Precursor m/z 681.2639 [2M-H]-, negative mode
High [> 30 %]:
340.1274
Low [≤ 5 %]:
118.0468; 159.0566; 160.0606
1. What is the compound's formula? C16H18F3N3O2
2. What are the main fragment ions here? 340.1274 C16H17F3N3O2-
3. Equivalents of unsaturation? 8
4. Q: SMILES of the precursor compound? C=CCN(CC(F)(F)F)C(=O)CCc1c(C)[nH]c(=O)c(C#N)c1C
5. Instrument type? Bruker timsTOF Pro 2
6. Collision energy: 20/40/60 eV combined
7. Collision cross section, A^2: 238.6
